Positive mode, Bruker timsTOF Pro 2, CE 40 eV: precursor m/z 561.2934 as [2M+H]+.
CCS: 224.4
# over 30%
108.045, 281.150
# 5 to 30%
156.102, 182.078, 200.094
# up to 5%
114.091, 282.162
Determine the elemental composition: C14H20N2O4. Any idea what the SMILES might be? Cn1cccc1C(=O)N(CCC(=O)O)CC1CCCO1.
